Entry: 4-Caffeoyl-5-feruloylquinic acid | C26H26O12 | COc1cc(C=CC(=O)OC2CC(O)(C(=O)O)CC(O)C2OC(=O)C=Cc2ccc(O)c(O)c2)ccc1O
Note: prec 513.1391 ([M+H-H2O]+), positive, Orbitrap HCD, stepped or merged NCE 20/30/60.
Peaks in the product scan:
big peaks, above 30% of base peak: [145.028 163.039 177.055]
mid-size peaks, 5-30%: [89.038 117.033 135.044 319.082 333.098 513.142]
